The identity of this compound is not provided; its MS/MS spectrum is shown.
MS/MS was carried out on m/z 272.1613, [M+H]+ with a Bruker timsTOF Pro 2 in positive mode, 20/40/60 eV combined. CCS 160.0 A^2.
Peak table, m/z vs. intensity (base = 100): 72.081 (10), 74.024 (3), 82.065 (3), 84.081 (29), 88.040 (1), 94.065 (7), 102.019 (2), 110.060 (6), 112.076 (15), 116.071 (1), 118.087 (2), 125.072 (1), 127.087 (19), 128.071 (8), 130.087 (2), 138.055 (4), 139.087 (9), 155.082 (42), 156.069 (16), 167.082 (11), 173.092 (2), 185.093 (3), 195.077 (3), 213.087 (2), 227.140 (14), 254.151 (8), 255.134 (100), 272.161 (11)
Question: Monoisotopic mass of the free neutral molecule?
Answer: 271.1532
Question: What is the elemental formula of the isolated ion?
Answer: C12H22N3O4+
Question: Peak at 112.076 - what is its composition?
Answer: C6H10NO+
Question: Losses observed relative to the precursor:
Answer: H3N (ammonia) to 255.134
Question: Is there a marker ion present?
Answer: 84.081 = tetrahydropyridinium (piperidine type)
Question: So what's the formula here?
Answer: C12H21N3O4
Question: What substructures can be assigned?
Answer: carboxylic acid; amide; urea; piperidine
Question: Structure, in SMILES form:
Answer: CC(C)N(CC(=O)O)C(=O)C1CCCN(C(N)=O)C1
Question: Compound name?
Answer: 2-[1-(1-carbamoylpiperidin-3-yl)-N-(propan-2-yl)formamido]acetic acid
